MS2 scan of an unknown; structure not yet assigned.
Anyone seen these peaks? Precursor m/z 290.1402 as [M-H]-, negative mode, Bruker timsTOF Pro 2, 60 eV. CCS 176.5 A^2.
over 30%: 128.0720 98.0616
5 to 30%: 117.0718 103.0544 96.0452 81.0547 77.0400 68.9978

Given [M-H]-, one obtains M = 290.1402 + 1.0073 = 291.1475 Da.
Exam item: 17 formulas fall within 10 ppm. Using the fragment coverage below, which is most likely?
C9H21N7O2S -0.9 ppm, 96%
C16H21NO4 +1.4 ppm, 96%
C10H22N5O3P +5.0 ppm, 96%
Parsimony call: C16H21NO4 (+1.4 ppm, RDBE 7) beats C9H21N7O2S, which covers the fragments equally but needs more heteroatom kinds.
Main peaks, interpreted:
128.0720 C6H10NO2-, loss of C10H10O2
117.0718 C9H9-, loss of C7H11NO4
103.0544 C8H7-, loss of C8H13NO4
98.0616 C5H8NO-, loss of C11H12O3
96.0452 C5H6NO-, loss of C11H14O3
77.0400 C6H5-, loss of C10H15NO4
68.9978 C3HO2-, loss of C13H19NO2
Record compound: 2-benzyl-3-[(oxan-3-yl)formamido]propanoic acid [C16H21NO4] C(=O)(O)C(CNC(=O)C1CCCOC1)Cc1ccccc1
